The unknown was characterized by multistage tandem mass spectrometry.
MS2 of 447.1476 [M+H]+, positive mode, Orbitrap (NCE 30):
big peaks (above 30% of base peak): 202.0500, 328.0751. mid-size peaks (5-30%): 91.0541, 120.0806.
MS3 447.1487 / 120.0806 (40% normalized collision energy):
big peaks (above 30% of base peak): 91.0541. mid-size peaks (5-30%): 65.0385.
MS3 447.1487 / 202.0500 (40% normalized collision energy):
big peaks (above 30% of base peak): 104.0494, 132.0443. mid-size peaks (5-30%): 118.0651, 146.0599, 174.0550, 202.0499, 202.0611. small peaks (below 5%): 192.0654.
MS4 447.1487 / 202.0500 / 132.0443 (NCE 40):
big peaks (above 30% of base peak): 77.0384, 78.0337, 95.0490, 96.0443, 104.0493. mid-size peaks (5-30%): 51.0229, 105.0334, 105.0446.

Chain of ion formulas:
C24H23N4O3S+, minus C16H13N3O3S gives C8H10N+
C24H23N4O3S+, minus C13H15N3S gives C11H8NO3+, minus C3H2O2 gives C8H6NO+
Suggest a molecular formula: C24H22N4O3S
Propose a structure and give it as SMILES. c1cccc(CN2CCc3nc(NC(=O)c4cccc(N5C(=O)CCC5=O)c4)sc3C2)c1
